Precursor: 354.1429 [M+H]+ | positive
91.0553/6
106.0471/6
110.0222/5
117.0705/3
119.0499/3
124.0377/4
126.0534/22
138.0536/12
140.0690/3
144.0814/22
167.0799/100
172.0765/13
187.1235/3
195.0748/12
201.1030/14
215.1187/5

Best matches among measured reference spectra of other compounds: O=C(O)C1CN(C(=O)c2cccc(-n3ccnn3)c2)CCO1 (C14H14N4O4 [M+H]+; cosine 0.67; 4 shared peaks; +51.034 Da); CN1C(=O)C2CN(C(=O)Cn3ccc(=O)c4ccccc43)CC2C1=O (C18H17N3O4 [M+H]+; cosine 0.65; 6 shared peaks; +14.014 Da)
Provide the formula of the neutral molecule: C17H18F3N3O2
Deduced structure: Cc1ccc(-c2cc(CN3CCN(CC(F)(F)F)C(=O)C3)on2)cc1
Instrument: Bruker timsTOF Pro 2
CE: 40 eV
Collision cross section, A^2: 189.5
